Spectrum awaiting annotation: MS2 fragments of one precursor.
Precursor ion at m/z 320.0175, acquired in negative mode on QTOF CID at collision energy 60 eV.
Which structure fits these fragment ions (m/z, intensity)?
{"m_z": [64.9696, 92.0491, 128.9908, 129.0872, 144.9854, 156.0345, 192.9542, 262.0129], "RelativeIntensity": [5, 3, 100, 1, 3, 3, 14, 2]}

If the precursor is [M-H]-, then M = 320.0175 + 1.0073 = 321.0248 Da.
Formula: C12H13ClFNO4S, +3.1 ppm, RDBE 6 (one of 82 candidates at 10 ppm).
Peak-by-peak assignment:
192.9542 C6H3ClFO2S-, loss of C6H9NO2
128.9908 C6H3ClF-, loss of C6H9NO4S
64.9696 HO2S-, loss of C12H11ClFNO2
Cleaved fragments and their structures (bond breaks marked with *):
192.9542 *S(=O)(=O)c1ccc(F)c(Cl)c1
128.9908 *c1ccc(F)c(Cl)c1
The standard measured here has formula C12H13ClFNO4S and structure O=C(O)CN(CC1CC1)S(=O)(=O)c1ccc(F)c(Cl)c1.
